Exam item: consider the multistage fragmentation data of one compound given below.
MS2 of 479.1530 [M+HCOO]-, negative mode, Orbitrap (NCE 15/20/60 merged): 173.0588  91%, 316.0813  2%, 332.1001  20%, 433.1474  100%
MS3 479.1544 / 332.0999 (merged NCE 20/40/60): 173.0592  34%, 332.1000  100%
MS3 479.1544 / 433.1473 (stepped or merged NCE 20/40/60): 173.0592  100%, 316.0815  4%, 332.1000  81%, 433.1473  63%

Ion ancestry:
C22H22F3N4O5-, minus CH2O2 gives C21H20F3N4O3-
1. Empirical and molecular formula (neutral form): C21H21F3N4O3
2. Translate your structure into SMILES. N(CCn1c(=O)c(C)nc2ccc(NCc3cccc(C(F)(F)F)c3)cc21)C(=O)CO
